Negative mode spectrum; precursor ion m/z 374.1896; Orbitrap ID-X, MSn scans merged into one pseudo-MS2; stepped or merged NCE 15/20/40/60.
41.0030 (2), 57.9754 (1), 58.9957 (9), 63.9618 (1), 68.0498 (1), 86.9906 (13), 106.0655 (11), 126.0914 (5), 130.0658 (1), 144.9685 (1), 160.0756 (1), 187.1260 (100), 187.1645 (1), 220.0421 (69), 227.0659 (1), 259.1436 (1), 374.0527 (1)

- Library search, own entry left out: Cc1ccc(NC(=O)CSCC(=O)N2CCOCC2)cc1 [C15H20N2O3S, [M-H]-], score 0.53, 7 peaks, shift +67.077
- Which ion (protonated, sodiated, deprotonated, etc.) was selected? [M-H]-
- What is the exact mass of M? 375.1980
- Formula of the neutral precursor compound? C20H29N3O2S
- Major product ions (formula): 220.0421 C11H10NO2S-, 187.1260 C9H19N2S-, 86.9906 C3H3OS-
- Detected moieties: amide, lactam, thioether, benzene ring
- Compound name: 2-[3-butyl-2-(butylimino)-4-oxo-1,3-thiazolidin-5-yl]-N-(3-methylphenyl)acetamide
- 2D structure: CCCCN=C1SC(CC(=O)Nc2cccc(C)c2)C(=O)N1CCCC
